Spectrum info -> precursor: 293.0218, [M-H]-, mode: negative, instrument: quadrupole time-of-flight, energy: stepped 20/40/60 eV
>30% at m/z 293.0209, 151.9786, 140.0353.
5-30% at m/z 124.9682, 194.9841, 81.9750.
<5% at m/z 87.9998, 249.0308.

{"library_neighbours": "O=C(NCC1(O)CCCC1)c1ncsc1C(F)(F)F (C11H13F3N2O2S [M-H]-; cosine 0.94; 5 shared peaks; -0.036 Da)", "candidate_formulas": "C13H11O6P (-0.8 ppm), C10H9F3N2O3S (+1.6 ppm), C8H11F4O5P (+3.6 ppm), C10H12FO7P (-4.7 ppm); 73 CHNOPSFCl formulas within 10 ppm", "formula": "C10H9F3N2O3S", "groups": "carboxylic acid, amide, thiazole, trifluoromethyl", "smiles": "O=C(NCC1(C(=O)O)CC1)c1ncsc1C(F)(F)F", "name": "1-({[5-(trifluoromethyl)-1,3-thiazol-4-yl]formamido}methyl)cyclopropane-1-carboxylic acid"}
